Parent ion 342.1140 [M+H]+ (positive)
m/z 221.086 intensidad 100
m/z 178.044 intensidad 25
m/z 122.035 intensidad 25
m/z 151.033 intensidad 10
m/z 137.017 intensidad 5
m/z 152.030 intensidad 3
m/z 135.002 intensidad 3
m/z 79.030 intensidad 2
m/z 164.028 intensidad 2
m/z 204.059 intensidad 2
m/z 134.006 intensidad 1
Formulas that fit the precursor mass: C12H16FN7O2S (-0.9 ppm), C15H15N7OS (+2.5 ppm), C8H19ClF3N5O4 (-3.1 ppm), C17H24ClNS2 (+8.4 ppm), C16H20FNO4S (-8.7 ppm); 72 CHNOPSFCl formulas within 10 ppm. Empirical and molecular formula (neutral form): C15H15N7OS. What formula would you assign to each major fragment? 221.086 C10H13N4S+; 178.044 C8H8N3S+; 122.035 C5H4N3O+. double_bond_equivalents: 12. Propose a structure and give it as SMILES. O=C(Nc1ccncn1)N1CCN(c2ncnc3sccc23)CC1. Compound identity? N-(pyrimidin-4-yl)-4-{thieno[2,3-d]pyrimidin-4-yl}piperazine-1-carboxamide. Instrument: Bruker timsTOF Pro 2. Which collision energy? 20/40/60 eV combined. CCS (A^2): 183.8.
